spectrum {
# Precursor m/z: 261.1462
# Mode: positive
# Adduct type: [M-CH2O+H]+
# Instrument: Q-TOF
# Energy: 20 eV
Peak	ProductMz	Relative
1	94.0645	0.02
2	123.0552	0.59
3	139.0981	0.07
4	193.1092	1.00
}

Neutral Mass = 290.1491
Precursor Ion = C12H17N6O+
Fragments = 193.1092 C9H13N4O+, 139.0981 C6H11N4+, 123.0552 C6H7N2O+
Formula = C13H18N6O2
Rdbe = 8
Groups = amide, methoxy, pyrrolidine, pyrazole
Smiles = COC1CN(C(=O)CCn2cccn2)CC1c1c[nH]nn1
Name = 1-[(3S,4S)-3-methoxy-4-(1H-1,2,3-triazol-4-yl)pyrrolidin-1-yl]-3-(1H-pyrazol-1-yl)propan-1-one
